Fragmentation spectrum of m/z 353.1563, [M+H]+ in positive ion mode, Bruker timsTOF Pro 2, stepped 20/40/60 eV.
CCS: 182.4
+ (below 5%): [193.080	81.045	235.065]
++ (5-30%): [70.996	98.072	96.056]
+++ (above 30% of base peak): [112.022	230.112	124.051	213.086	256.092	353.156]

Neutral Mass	352.1482
Formula	C15H21FN6OS
Smiles	Cc1nc(CN2CC(F)CC2CNC(=O)Nc2ccn(C)n2)cs1
